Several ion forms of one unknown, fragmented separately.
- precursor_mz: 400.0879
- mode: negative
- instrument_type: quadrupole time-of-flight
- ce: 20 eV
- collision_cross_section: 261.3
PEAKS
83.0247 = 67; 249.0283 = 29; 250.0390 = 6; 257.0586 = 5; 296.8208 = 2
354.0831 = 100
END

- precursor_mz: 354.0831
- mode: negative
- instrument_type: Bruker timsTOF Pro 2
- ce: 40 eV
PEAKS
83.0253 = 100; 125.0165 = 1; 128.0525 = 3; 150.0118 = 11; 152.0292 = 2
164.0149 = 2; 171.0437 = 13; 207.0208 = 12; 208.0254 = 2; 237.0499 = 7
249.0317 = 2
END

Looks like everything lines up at 355.0897 from 400.0879 as [M+HCOO]-; 355.0904 from 354.0831 as [M-H]- neutral.
Formula: C16H16ClF2N3O2
Fragments: from the [M+HCOO]- precursor, 354.0831 C16H15ClF2N3O2-; 250.0390 C11H9ClN3O2-; 83.0247 C3H3N2O-
Smiles: C1(C(=O)NC(c2ccc(Cl)cc2)c2noc(C)n2)CCC(F)(F)C1
